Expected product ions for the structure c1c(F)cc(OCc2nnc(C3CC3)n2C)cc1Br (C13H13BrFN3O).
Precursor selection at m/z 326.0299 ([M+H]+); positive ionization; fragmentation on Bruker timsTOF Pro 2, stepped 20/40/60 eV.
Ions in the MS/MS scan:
weak (≤ 5 %) at m/z 97.064,95.060.
medium (5–30 %) at m/z 81.045 [C4H5N2+],111.079,110.071 [C5H8N3+].
strong (> 30 %) at m/z 122.072 [C6H8N3+],137.095,136.087 [C7H10N3+],326.030 [C13H14BrFN3O+].
CCS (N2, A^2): 168.2
